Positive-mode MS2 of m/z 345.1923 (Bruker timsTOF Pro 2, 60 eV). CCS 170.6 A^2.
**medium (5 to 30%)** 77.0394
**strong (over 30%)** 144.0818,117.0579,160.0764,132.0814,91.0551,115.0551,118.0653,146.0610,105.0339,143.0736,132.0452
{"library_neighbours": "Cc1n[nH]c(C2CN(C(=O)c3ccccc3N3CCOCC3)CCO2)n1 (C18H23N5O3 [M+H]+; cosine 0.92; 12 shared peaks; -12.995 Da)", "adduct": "[M+H]+", "neutral_mass": "344.1848", "formula": "C18H24N4O3", "fragments": "160.0764 C10H10NO+; 146.0610 C9H8NO+; 144.0818 C10H10N+; 132.0814 C9H10N+; 118.0653 C8H8N+; 117.0579 C8H7N+; 115.0551 C9H7+; 105.0339 C7H5O+", "smiles": "C1(=O)NC2CN(C(=O)c3ccccc3N3CCOCC3)CCC2N1C"}
